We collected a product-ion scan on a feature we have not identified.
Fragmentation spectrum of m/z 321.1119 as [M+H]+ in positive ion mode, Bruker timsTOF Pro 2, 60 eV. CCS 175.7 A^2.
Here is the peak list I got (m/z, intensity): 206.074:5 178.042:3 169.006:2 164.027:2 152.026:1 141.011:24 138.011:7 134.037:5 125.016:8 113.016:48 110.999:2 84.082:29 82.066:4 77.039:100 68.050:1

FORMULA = C15H17ClN4O2
SMILES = O=C(O)C(c1cccc(Cl)c1)N1CCCC(n2cncn2)C1
